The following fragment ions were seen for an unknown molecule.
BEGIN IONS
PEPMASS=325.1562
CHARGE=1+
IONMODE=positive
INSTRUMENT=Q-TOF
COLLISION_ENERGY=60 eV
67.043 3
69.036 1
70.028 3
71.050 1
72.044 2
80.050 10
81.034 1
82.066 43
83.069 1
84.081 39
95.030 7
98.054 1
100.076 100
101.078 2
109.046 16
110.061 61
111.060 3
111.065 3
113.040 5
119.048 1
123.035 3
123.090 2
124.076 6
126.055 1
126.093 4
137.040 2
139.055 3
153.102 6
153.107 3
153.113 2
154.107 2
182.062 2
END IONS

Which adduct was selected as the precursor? [M+H]+. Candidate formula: C16H21FN2O4. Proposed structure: CC(=O)N1CCCC(O)(C(=O)NCCOc2cccc(F)c2)C1.
